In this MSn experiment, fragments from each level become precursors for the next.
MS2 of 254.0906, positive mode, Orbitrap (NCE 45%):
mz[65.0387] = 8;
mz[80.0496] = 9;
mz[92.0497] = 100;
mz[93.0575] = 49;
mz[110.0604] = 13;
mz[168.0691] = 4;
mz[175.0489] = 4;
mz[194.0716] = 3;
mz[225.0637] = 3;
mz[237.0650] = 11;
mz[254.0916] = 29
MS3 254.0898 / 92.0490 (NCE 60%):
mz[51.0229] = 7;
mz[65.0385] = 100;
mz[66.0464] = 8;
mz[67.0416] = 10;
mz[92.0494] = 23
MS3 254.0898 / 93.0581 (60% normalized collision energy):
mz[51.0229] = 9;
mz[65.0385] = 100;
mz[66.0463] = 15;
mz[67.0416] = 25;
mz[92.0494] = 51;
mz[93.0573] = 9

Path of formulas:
C12H11F3N3+, minus C6H5F3N2 gives C6H6N+
C12H11F3N3+, minus C6H4F3N2 gives C6H7N+
{"adduct": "[M+H]+", "formula": "C12H10F3N3", "smiles": "FC(F)(F)c1ccnc(NCc2cccnc2)c1"}
